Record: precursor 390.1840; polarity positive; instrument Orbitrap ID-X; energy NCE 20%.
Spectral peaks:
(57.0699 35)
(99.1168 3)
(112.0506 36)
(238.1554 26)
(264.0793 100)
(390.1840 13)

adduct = [M+H]+
formula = C17H25F2N3O5
smiles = CCCC(CCC)C(=O)Nc1ccn(C2OC(CO)C(O)C2(F)F)c(=O)n1
